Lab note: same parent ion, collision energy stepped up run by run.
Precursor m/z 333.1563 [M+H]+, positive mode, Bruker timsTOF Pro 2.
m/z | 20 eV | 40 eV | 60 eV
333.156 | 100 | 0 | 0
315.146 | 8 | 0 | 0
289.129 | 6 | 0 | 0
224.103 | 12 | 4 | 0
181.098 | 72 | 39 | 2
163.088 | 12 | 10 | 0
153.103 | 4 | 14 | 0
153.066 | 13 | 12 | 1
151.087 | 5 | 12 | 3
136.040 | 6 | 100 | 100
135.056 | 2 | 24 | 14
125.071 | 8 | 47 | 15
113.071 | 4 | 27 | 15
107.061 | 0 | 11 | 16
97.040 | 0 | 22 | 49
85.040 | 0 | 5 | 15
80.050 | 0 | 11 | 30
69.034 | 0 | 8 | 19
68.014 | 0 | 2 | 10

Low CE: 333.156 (C16H21N4O4+) most intense. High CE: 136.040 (C7H6NO2+) most intense.
formula: C16H20N4O4
smiles: CCn1cc(OC2COCC2NC(=O)c2cc(C3CC3)on2)cn1
